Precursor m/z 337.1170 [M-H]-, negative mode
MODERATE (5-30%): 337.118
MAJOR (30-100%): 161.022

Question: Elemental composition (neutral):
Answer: C17H17F3N2O2
Question: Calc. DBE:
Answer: 9
Question: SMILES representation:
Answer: CC(Oc1ccccc1C(F)(F)F)C(=O)NC(C)c1cccnc1
Question: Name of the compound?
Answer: N-[1-(pyridin-3-yl)ethyl]-2-[2-(trifluoromethyl)phenoxy]propanamide
Question: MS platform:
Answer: Bruker timsTOF Pro 2
Question: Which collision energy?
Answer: 20 eV
Question: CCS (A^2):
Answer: 173.4
